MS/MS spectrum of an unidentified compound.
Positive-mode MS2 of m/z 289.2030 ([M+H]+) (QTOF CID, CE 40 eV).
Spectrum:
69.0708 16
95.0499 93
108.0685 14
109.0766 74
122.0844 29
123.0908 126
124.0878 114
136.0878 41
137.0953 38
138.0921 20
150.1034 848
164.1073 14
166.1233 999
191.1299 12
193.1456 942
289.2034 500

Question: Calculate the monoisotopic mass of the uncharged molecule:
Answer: 288.1950
Question: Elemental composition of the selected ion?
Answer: C16H25N4O+
Question: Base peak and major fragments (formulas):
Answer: 193.1456 C10H17N4+; 166.1233 C10H16NO+; 150.1034 C8H12N3+; 136.0878 C7H10N3+; 124.0878 C6H10N3+; 123.0908 C7H11N2+; 109.0766 C6H9N2+; 95.0499 C6H7O+
Question: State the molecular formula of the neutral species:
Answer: C16H24N4O
Question: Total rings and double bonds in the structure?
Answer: 7
Question: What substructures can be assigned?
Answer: amide; aniline nitrogen; piperazine; pyrimidine
Question: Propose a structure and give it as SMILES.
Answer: Cc1cc(N2CCN(C(=O)C3CCCC3)CC2)nc(C)n1
